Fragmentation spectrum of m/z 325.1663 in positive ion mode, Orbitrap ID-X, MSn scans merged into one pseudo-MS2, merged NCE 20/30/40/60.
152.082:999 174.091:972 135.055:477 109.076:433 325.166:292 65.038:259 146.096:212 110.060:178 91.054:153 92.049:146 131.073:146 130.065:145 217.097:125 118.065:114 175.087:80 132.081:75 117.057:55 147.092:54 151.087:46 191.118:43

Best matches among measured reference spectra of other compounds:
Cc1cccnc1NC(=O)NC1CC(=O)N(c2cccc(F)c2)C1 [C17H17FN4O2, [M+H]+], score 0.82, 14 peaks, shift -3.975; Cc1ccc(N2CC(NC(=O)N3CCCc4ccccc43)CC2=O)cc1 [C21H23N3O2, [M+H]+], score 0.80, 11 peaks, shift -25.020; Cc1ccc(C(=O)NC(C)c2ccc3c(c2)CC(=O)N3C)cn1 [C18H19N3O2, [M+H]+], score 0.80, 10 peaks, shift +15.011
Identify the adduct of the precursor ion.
[M+H]+
Possible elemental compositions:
C18H20N4O2 (+1.2 ppm), C13H23F3N4S (-1.6 ppm), C12H26Cl2N6 (-1.8 ppm), C15H21FN4O3 (-2.3 ppm); 16 CHNOPSFCl formulas within 5 ppm
Empirical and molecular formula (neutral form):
C18H20N4O2
Interpreted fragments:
174.091 C11H12NO+; 152.082 C7H10N3O+; 135.055 C7H7N2O+
Which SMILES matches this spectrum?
Cc1ccc(N2CC(NC(=O)Nc3cccc(C)n3)CC2=O)cc1
